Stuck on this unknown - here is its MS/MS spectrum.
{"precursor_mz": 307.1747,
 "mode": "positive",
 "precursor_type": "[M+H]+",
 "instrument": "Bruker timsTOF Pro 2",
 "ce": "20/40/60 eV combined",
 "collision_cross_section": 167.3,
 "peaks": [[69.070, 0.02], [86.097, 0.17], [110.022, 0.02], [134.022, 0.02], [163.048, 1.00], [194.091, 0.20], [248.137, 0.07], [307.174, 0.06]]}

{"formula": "C13H21F3N4O", "smiles": "CCC(C)C(N)C(=O)N(C)Cc1cn(C)nc1C(F)(F)F"}
